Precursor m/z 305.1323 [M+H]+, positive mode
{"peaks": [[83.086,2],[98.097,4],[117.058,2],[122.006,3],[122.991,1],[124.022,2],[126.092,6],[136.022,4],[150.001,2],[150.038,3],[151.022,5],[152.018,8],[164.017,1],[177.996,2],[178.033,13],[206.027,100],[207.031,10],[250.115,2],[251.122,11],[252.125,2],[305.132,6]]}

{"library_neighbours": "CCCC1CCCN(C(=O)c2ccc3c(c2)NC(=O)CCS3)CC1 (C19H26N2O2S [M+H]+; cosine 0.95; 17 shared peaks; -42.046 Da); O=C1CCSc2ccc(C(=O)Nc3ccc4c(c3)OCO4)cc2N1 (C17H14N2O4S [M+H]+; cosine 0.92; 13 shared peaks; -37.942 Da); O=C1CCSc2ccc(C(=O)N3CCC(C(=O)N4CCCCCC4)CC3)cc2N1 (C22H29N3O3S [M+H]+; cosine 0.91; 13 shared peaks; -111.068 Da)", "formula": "C16H20N2O2S", "rdbe": "8", "smiles": "C1CC(=O)Nc2cc(C(=O)N3CCCCCC3)ccc2S1", "instrument": "Bruker timsTOF Pro 2", "collision_energy": "40 eV", "ccs": "175.7"}
